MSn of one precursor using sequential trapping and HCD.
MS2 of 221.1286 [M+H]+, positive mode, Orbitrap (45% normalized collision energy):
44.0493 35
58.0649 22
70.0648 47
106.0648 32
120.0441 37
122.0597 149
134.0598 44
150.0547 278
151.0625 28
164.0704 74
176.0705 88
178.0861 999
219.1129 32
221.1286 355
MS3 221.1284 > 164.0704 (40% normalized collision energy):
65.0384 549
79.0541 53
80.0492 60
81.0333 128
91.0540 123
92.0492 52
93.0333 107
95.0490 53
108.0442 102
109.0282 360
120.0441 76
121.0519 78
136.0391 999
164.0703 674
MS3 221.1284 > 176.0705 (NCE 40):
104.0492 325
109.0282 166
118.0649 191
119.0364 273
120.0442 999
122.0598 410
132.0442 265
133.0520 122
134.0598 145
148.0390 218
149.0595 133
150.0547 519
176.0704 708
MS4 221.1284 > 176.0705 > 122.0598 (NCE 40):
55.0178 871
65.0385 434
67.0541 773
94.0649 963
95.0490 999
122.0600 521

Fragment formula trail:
C12H17N2O2+ -(C3H7N)-> C9H10NO2+
C12H17N2O2+ -(C2H7N)-> C10H10NO2+ -(C3H2O)-> C7H8NO+
{"formula": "C12H16N2O2", "name": "Eltoprazine", "smiles": "c1cc2c(c(N3CCNCC3)c1)OCCO2"}
